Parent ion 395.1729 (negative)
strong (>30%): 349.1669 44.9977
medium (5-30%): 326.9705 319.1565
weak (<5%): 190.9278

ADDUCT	[M+HCOO]-
CANDIDATE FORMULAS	C14H27ClF4N2O (-0.3 ppm), C12H24ClFN8O (+0.4 ppm), C20H22N4O2 (+1.2 ppm), C16H27FO7 (+1.8 ppm), C18H27N2O3P (-3.5 ppm); 24 CHNOPSFCl formulas within 5 ppm
FORMULA	C20H22N4O2
FRAGMENTS	349.1669 C20H21N4O2-; 319.1565 C19H19N4O-
GROUPS	amide, alcohol, benzene ring, pyridine, pyrrolidine, pyrazole
SMILES	Cc1cc(C(=O)N2CCC(CO)(c3ccccc3)C2)c2c(C)[nH]nc2n1
INSTRUMENT	Orbitrap ID-X
COLLISION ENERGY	NCE 20
